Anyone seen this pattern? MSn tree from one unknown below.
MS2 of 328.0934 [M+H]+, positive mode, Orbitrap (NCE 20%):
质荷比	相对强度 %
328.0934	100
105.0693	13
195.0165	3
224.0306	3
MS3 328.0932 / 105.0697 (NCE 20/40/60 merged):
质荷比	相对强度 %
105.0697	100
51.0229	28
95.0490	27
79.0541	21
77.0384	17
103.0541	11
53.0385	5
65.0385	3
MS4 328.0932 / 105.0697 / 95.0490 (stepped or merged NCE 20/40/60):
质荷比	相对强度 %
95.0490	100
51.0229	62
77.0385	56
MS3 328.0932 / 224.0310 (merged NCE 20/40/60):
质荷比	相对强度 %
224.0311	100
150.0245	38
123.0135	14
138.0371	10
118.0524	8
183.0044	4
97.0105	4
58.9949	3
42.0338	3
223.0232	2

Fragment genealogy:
C17H18N3S2+, minus C9H9N3S2 gives C8H9+
C17H18N3S2+, minus C8H8 gives C9H10N3S2+
Best-fit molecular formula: C17H17N3S2. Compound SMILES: Cc1nc(C)c(-c2ccc(SCc3ccccc3C)nn2)s1.
